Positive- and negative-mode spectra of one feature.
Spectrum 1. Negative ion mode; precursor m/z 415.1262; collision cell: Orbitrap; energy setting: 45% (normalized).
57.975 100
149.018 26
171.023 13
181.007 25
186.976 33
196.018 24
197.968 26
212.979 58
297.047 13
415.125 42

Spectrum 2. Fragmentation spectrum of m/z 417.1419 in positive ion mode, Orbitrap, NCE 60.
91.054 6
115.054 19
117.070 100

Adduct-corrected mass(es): 416.1335 from 415.1262 as [M-H]-, 416.1346 from 417.1419 as [M+H]+.
Question: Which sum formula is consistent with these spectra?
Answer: C20H24N4O2S2
Question: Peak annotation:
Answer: from the [M+H]+ precursor, 117.070 C9H9+, 115.054 C9H7+, 91.054 C7H7+
Question: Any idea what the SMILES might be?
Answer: NS(=O)(=O)c1ccc(NC(=S)N2CCN(CC=Cc3ccccc3)CC2)cc1
